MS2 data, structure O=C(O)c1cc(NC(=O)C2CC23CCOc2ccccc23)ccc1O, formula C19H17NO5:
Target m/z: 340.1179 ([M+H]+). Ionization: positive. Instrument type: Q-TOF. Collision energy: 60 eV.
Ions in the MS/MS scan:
77.0389: 218 "C6H5+"
91.0548: 287 "C7H7+"
115.0547: 999 "C9H7+"
131.0506: 402 "C9H7O+"
141.0707: 882 "C11H9+"
144.0576: 684 "C10H8O+"
159.0810: 215 "C11H11O+"
169.0662: 209 "C12H9O+"
